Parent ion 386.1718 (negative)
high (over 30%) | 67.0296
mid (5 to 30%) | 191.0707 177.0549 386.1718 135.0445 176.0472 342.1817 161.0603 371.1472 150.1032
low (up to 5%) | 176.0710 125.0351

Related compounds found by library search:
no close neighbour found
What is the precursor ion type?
[M-H]-
Which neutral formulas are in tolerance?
C20H25N3O5 (-0.9 ppm), C16H21F4N7 (-1.0 ppm), C26H23F2N (-2.0 ppm), C13H31ClN5O4P (-3.0 ppm), C17H26FN3O6 (-3.8 ppm); 37 CHNOPSFCl formulas within 5 ppm
Which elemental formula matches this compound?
C20H25N3O5
Assigned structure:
COc1cccc(CCC(=O)N2CCC(n3cc(C(=O)O)cn3)CC2)c1OC
Which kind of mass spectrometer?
Orbitrap ID-X
Collision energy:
NCE 30
